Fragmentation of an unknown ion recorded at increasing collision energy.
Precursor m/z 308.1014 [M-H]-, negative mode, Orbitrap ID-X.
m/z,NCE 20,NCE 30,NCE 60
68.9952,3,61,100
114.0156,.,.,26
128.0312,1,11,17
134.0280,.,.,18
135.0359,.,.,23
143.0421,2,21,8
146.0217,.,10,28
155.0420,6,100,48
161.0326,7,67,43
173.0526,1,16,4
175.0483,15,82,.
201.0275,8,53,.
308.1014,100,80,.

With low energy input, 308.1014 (C15H13F3N3O-) is the prominent product ion; with high energy input, 68.9952 (CF3-) is.
Assign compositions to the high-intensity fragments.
175.0483 C7H6F3N2-, 161.0326 C6H4F3N2-, 155.0420 C7H5F2N2-, 146.0217 C6H3F3N-, 143.0421 C6H5F2N2-, 135.0359 C7H4FN2-, 134.0280 C7H3FN2-, 128.0312 C6H4F2N-
Candidate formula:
C15H14F3N3O
SMILES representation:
O=C(CNc1ccc(C(F)(F)F)cn1)NCc1ccccc1
